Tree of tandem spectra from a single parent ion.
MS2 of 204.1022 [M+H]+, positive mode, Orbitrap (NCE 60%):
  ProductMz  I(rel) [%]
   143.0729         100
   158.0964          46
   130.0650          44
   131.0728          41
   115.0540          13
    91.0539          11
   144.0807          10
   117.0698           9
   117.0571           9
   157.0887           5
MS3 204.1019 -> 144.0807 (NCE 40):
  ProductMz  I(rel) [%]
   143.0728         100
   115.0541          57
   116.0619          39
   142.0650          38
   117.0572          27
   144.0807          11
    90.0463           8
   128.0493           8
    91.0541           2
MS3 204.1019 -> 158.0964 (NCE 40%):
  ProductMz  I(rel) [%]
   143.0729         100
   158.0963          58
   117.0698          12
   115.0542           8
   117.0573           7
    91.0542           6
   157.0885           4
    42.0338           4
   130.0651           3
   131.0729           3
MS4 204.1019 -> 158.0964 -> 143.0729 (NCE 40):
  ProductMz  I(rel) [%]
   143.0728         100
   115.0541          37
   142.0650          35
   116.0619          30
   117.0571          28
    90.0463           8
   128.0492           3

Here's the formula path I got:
C12H14NO2+ -(C2H4O2)-> C10H10N+
C12H14NO2+ -(CH2O2)-> C11H12N+ -(CH3)-> C10H9N+
Which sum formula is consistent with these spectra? C12H13NO2. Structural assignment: Cn1cc(C(C)C(=O)O)c2ccccc21.
